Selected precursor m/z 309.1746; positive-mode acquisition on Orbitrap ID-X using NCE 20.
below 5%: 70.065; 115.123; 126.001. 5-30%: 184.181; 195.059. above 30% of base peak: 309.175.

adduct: [M+H]+
formula: C15H24N4OS
fragments: 195.059 C9H11N2OS+, 184.181 C10H22N3+, 126.001 C5H4NOS+, 115.123 C6H15N2+
diagnostic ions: 70.065 = pyrrolinium (proline/pyrrolidine immonium)
groups: amide; tertiary amine; piperazine; pyrrolidine; thiazole
smiles: N1(CC)CCN(C2CCN(C(=O)Cc3cncs3)C2)CC1
